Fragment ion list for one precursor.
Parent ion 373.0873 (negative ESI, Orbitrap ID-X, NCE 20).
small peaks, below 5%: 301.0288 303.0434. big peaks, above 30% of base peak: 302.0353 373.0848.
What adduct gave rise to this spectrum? [M-H]-. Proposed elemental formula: C18H16ClFN4O2. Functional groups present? aniline nitrogen, benzene ring, pyrimidine, aryl fluoride, aryl chloride. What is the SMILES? Nc1cc2c(Nc3ccc(F)c(Cl)c3)ncnc2cc1OC1CCOC1.
